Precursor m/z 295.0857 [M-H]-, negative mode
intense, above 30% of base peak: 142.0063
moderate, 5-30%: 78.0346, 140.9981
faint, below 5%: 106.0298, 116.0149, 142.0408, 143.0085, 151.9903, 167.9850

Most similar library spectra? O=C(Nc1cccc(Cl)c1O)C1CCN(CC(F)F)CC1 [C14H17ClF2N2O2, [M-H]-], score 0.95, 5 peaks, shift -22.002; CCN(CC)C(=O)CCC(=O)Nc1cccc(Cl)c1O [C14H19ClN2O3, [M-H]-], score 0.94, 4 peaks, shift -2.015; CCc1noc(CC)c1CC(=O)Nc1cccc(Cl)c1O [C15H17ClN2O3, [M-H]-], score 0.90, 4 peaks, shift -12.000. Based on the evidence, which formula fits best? C14H17ClN2O3. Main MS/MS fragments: 142.0063 C6H5ClNO-, 78.0346 C5H4N-. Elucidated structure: c1ccc(NC(=O)C2CC(=O)NC(CC)C2)c(O)c1Cl. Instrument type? Bruker timsTOF Pro 2. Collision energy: 60 eV. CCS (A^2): 172.2.
